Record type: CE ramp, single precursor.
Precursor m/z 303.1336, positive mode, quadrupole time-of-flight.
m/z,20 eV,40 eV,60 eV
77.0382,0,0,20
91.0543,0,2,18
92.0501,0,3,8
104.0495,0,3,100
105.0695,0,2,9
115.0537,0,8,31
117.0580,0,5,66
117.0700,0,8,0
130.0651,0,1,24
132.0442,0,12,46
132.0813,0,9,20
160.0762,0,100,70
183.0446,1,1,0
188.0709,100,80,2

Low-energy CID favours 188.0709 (C11H10NO2+), whereas high-energy CID favours 104.0495 (C7H6N+).
ADDUCT	[M+H]+
FORMULA	C16H18N2O4
SMILES	N(C(=O)COC(=O)c1cccc(N2CCCC2=O)c1)C1CC1
